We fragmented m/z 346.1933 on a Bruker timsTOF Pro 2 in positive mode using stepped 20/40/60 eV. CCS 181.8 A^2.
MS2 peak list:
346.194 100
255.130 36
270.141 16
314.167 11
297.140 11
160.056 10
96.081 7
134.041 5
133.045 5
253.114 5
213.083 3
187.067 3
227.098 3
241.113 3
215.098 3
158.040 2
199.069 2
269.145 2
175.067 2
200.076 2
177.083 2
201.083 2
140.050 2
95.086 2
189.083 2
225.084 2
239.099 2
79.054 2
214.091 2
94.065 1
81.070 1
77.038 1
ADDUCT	[M+H]+
CANDIDATE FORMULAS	C19H24FN3O2 (+2.2 ppm), C14H25ClFN7 (+4.7 ppm), C16H28FN3O2S (-7.5 ppm), C12H29FN3O5P (+9.1 ppm), C9H28ClN9OS (+9.9 ppm); 40 CHNOPSFCl formulas within 10 ppm
FORMULA	C19H24FN3O2
PRECURSOR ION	C19H25FN3O2+
NEUTRAL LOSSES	CH4O (methanol) to 314.167
GROUPS	amide; methoxy; benzene ring; pyridine; piperidine; aryl fluoride
SMILES	COCc1cc(N2CCCC(CCC(N)=O)C2)c2cc(F)ccc2n1
NAME	3-{1-[6-fluoro-2-(methoxymethyl)quinolin-4-yl]piperidin-3-yl}propanamide
